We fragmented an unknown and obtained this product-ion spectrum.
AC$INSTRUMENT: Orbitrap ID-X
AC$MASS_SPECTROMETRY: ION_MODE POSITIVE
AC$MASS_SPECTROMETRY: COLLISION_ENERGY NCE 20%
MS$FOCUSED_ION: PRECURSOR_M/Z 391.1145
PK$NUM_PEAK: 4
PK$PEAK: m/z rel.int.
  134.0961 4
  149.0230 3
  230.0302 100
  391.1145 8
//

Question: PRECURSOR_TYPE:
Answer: [M+H]+
Question: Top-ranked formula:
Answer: C19H22N2O3S2
Question: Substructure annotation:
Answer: amide, sulfonamide, benzene ring, piperidine, thiophene
Question: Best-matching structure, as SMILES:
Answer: c1ccsc1S(=O)(=O)N1CCCCC1C(=O)N1CCc2ccccc2C1
